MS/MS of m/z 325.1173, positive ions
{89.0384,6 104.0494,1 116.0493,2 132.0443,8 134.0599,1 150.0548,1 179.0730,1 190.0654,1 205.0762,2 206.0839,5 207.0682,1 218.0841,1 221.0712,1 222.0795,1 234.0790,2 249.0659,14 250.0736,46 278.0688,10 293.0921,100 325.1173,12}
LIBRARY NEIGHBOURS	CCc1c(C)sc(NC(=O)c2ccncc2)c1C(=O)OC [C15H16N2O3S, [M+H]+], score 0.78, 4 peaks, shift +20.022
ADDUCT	[M+H]+
NEUTRAL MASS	324.1110
CANDIDATE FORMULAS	C17H19F2O2P (+2.9 ppm), C18H16N2O4 (-3.0 ppm), C18H22ClFS (-4.5 ppm); 31 CHNOPSFCl formulas within 5 ppm
FORMULA	C18H16N2O4
FRAGMENTS	293.0921 C17H13N2O3+; 278.0688 C16H10N2O3+; 250.0736 C15H10N2O2+; 249.0659 C15H9N2O2+; 206.0839 C14H10N2+; 89.0384 C7H5+
SMILES	COC(=O)c1ncn(-c2ccc(OC)cc2)c1-c1ccccc1O
INSTRUMENT	Orbitrap ID-X
COLLISION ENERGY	merged NCE 15/20/60
